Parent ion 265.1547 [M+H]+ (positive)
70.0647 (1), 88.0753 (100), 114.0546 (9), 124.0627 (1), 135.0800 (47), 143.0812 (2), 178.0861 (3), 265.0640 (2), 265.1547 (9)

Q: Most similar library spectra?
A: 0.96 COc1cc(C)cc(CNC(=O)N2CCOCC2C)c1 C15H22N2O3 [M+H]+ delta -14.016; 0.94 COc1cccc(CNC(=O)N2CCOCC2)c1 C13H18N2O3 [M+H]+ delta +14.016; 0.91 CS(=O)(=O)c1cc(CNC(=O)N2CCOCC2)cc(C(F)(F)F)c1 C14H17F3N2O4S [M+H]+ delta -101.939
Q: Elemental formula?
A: C14H20N2O3
Q: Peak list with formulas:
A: 135.0800 C9H11O+, 114.0546 C5H8NO2+, 88.0753 C4H10NO+
Q: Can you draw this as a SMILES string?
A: COc1cc(C)cc(CNC(=O)N2CCOCC2)c1
Q: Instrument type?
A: Orbitrap ID-X
Q: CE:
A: NCE 20%
